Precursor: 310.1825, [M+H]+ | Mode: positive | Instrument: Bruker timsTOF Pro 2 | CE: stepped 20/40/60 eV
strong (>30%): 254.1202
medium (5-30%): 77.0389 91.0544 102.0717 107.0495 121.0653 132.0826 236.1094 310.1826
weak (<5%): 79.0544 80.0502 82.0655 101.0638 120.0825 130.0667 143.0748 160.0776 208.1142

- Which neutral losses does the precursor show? C4H8 (butene) to 254.1202
- Predicted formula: C17H24FNO3
- Name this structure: 2-(2-tert-butylphenoxy)-1-[(2S,4S)-4-fluoro-2-(hydroxymethyl)pyrrolidin-1-yl]ethan-1-one
- Report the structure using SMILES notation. CC(C)(C)c1ccccc1OCC(=O)N1CC(F)CC1CO
